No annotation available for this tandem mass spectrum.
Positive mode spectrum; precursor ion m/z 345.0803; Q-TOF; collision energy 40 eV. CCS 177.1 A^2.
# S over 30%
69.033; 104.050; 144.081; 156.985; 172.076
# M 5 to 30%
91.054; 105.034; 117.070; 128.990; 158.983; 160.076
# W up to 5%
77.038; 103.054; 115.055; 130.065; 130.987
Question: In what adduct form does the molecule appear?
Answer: [M+H]+
Question: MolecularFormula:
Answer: C18H14ClFN2O2
Question: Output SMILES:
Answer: O=C(NCCc1coc(-c2ccccc2)n1)c1cccc(Cl)c1F
